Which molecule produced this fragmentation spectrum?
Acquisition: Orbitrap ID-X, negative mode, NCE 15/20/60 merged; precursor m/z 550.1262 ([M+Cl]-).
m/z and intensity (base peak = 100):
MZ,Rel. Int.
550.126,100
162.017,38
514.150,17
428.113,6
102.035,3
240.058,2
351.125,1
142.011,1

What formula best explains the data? C27H25ClF3N3O2
What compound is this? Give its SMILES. CC(NC(=O)C(C)(C)Oc1ccc(C(F)(F)F)cn1)C(Cc1ccc(Cl)cc1)c1cccc(C#N)c1
